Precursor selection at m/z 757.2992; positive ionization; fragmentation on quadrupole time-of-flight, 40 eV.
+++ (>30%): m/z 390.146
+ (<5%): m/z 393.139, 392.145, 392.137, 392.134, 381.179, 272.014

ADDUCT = [2M+Na]+
FORMULA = C17H25N3O4S
SMILES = Cc1ccc(C(=O)NCC(=O)N2CCC(N(C)S(C)(=O)=O)CC2)cc1
